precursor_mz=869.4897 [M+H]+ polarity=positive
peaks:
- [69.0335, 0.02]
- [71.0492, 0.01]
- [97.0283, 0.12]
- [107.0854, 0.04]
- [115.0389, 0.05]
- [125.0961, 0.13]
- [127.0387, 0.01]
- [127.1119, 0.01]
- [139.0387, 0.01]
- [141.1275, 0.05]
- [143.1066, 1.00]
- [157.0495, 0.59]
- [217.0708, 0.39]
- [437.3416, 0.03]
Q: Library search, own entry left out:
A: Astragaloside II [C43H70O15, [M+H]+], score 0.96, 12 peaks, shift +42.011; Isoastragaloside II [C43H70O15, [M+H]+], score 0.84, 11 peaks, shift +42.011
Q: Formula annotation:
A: C45H72O16
Q: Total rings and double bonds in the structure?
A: 10
Q: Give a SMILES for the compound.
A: C1(C(C)(C)O)CCC(C)(C2C(O)CC3(C)C4CC(OC5OC(CO)C(O)C(O)C5O)C5C(C)(C)C(OC6OCC(O)C(OC(C)=O)C6OC(C)=O)CCC56CC46CCC23C)O1
Q: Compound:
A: Astragaloside I
Q: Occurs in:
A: Astragalus mongholicus, Astragalus membranaceus and others
Q: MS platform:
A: Orbitrap ID-X
Q: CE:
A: NCE 15%
